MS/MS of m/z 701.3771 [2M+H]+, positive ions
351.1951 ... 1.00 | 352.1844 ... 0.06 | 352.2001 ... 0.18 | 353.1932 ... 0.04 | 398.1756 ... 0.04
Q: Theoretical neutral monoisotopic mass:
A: 350.1855
Q: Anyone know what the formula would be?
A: C19H22N6O
Q: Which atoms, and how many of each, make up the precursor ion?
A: C38H45N12O2+
Q: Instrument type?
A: Bruker timsTOF Pro 2
Q: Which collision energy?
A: 20/40/60 eV combined
Q: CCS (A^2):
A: 248.7
